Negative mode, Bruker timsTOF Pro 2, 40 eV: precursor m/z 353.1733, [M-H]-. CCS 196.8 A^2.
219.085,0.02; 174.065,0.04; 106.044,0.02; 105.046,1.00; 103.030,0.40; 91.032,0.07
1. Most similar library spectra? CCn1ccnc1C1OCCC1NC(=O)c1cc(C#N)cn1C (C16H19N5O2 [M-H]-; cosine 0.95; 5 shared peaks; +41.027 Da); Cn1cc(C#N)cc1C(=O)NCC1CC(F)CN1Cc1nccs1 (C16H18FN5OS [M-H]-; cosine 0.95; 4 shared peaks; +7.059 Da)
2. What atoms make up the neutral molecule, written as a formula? C18H22N6O2
3. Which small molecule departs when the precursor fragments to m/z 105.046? C12H16N4O2
4. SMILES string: CCn1ccnc(N2CCC(NC(=O)c3cc(C#N)cn3C)CC2)c1=O
5. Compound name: 4-cyano-N-[1-(4-ethyl-3-oxo-3,4-dihydropyrazin-2-yl)piperidin-4-yl]-1-methyl-1H-pyrrole-2-carboxamide
